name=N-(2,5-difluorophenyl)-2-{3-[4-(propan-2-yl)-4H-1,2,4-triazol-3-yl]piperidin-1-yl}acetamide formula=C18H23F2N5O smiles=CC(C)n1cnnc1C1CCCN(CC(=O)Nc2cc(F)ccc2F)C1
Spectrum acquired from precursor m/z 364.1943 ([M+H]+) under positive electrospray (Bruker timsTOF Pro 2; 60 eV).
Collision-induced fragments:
70.0655 7 C4H8N+
78.0339 5 C5H4N+
82.0652 3 C5H8N+
94.0653 5 C6H8N+
95.0618 8
96.0560 69 C4H6N3+
96.0813 30 C6H10N+
120.0563 4
122.0720 100
124.0875 8
136.0876 9
137.0836 11
138.1033 7
142.0470 17 C7H6F2N+
164.1178 6 C9H14N3+
165.1146 59
CCS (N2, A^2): 188.2
